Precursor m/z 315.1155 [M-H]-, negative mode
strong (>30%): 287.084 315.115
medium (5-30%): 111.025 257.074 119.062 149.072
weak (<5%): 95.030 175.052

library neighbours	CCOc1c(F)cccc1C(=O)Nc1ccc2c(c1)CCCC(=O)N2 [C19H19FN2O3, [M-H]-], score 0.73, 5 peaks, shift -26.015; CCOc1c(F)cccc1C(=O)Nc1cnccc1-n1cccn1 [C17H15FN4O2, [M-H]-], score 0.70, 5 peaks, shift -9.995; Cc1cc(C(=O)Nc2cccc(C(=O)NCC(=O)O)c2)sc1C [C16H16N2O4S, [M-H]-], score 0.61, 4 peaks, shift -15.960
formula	C17H17FN2O3
precursor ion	C17H16FN2O3-
fragments	287.084 C15H12FN2O3-, 257.074 C14H10FN2O2-, 149.072 C8H9N2O-, 111.025 C6H4FO-, 95.030 C6H4F-
neutral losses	C2H4 (ethylene) to 287.084
smiles	CCOc1c(F)cccc1C(=O)Nc1cnc2c(c1)COCC2
instrument	Bruker timsTOF Pro 2
collision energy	stepped 20/40/60 eV
ccs	176.8
